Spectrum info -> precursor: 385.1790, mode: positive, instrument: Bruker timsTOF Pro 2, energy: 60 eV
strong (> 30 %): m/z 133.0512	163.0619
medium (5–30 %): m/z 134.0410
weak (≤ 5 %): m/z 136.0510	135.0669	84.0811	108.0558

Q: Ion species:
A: [M+H]+
Q: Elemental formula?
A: C19H21FN6O2
Q: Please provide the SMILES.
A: Cn1ncc2c(=O)n(CC(=O)N3CCC(Nc4ccccc4F)CC3)cnc21
